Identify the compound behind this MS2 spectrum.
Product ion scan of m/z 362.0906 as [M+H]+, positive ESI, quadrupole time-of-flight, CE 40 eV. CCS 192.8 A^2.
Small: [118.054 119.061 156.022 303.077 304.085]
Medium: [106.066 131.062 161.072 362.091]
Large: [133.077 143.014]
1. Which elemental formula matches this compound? C17H16ClN3O4
2. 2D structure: c1ncnc2c1CC(C(=O)Nc1ccc(OCC(=O)O)c(Cl)c1)CC2
3. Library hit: 2-[2-chloro-4-(5,6,7,8-tetrahydroquinazoline-6-amido)phenoxy]acetic acid
